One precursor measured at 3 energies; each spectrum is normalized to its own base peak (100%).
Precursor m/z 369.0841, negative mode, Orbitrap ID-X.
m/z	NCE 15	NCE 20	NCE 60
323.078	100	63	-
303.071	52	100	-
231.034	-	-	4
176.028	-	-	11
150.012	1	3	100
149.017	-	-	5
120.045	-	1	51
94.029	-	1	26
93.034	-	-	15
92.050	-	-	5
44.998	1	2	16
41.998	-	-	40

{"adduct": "[M+HCOO]-", "fragments": "323.078 C14H13F2N4OS-; 303.071 C14H12FN4OS-; 120.045 C7H6NO-; 94.029 C5H4NO-; 93.034 C6H5O-; 41.998 CNO-", "formula": "C14H14F2N4OS", "smiles": "O=C(NC1CN(c2ncnc3ccsc23)C1)C1CC(F)(F)C1"}
